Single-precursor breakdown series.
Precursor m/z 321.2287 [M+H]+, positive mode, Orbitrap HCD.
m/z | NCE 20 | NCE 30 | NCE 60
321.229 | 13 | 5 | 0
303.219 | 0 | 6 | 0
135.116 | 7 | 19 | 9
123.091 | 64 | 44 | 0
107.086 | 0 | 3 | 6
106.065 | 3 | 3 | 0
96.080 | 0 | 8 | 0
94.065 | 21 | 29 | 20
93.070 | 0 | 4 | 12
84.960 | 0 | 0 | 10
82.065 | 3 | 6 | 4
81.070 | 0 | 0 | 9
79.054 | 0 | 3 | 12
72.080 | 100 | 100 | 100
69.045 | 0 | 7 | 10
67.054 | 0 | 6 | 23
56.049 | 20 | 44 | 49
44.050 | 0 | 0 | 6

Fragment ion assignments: 135.116 C10H15+; 94.065 C6H8N+; 93.070 C7H9+; 79.054 C6H7+; 72.080 C4H10N+; 67.054 C5H7+; 56.049 C3H6N+
Neutral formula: C17H28N4O2
Write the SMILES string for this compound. C1(n2cc(C(C)O)nn2)CN(C(=O)CCCC2CCCCC2)C1
